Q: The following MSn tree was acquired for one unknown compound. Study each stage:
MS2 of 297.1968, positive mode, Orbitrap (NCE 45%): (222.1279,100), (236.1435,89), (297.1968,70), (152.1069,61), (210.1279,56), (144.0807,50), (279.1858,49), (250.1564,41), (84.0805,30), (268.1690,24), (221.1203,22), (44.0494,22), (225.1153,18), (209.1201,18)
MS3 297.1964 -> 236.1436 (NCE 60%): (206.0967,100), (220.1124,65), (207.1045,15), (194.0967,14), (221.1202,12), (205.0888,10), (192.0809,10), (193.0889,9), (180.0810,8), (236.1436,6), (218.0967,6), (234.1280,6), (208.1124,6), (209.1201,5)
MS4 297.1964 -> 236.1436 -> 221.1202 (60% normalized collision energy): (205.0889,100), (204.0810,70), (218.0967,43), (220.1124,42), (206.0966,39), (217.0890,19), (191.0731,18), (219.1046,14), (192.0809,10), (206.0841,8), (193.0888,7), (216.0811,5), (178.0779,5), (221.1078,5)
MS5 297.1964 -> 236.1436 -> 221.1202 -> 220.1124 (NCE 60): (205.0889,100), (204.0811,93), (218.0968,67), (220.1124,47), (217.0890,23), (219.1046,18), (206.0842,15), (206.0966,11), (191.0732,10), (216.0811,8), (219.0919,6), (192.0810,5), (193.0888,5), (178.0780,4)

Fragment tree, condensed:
C19H25N2O+ -(C2H7NO)-> C17H18N+ -(CH3)-> C16H15N+ -(H)-> C16H14N+
adduct	[M+H]+
formula	C19H24N2O
class	Alkaloids and derivatives > Eburnan-type alkaloids
name	14-Isoeburnamine
smiles	CCC12CCCN3CCc4c(n(c5ccccc45)C(O)C1)C32
